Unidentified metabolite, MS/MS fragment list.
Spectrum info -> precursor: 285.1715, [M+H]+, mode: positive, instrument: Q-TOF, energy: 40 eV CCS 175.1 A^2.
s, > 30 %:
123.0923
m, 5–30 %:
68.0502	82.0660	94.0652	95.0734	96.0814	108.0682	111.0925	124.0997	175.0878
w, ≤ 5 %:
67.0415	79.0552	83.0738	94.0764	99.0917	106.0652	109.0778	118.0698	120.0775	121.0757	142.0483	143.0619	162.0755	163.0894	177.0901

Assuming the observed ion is [M+H]+, M is 285.1715 - 1.0073 = 284.1642 Da.
formula_candidates=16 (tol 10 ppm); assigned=C16H20N4O; error=+1.8 ppm; rdbe=9
Candidate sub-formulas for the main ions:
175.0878 C10H11N2O+, loss of C6H10N2
124.0997 C7H12N2+, loss of C9H9N2O
123.0923 C7H11N2+, loss of C9H10N2O
111.0925 C6H11N2+, loss of C10H10N2O
108.0682 C6H8N2+, loss of C10H13N2O
94.0652 C6H8N+, loss of C10H13N3O
Substructures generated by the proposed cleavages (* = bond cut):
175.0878 *CNc1ccc2c(c1)CCC(=O)N2
124.0997 *Cc1c(C)nn(C)c1C
123.0923 *Cc1c(C)nn(C)c1C
111.0925 *c1c(C)nn(C)c1C
All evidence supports C16H20N4O with the connectivity Cc1nn(C)c(C)c1CNc1ccc2c(c1)CCC(=O)N2.
